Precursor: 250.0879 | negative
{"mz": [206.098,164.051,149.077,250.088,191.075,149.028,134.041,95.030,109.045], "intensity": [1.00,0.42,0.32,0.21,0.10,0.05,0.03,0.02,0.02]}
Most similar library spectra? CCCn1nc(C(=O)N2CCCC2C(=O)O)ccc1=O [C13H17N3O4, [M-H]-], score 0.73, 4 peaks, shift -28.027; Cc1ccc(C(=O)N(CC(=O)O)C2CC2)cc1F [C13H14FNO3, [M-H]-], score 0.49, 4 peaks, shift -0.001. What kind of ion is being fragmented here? [M-H]-. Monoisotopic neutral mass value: 251.0958. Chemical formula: C13H14FNO3. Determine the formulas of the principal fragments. 206.098 C12H13FNO-, 191.075 C11H10FNO-, 164.051 C9H7FNO-, 134.041 C8H5FN-. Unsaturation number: 7. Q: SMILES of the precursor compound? CN(Cc1ccc(F)cc1)C(=O)C1(C(=O)O)CC1. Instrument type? Orbitrap ID-X. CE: merged NCE 15/20/60.
